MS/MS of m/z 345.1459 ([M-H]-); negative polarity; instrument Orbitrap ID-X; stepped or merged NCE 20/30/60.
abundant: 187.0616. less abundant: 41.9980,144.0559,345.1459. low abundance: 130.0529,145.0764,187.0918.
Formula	C19H18N6O
Smiles	Cn1c(CCNC(=O)c2cc(-c3ccccn3)n[nH]2)nc2ccccc21
